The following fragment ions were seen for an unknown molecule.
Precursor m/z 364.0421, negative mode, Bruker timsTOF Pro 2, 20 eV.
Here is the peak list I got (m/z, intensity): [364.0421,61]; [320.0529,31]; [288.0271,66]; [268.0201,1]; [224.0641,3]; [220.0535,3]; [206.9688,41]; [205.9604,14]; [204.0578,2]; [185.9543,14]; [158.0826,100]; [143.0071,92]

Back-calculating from [M-H]-, 364.0421 + 1.0073 yields a neutral mass of 365.0494 Da.
Elemental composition C14H17ClFNO5S (-1.7 ppm, RDBE 6), picked from 133 formulas within 10 ppm.
Subformula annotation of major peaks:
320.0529 C13H16ClFNO3S-, loss of carbon dioxide (CO2)
288.0271 C12H12ClFNO2S-, loss of C2H4O3
206.9688 C7H5ClFO2S-, loss of C7H11NO3
185.9543 C7H3ClO2S-, loss of C7H13FNO3
158.0826 C7H12NO3-, loss of C7H4ClFO2S
143.0071 C7H5ClF-, loss of C7H11NO5S
Annotation: COCC1(C(=O)O)CCCN1S(=O)(=O)Cc1c(F)cccc1Cl, C14H17ClFNO5S
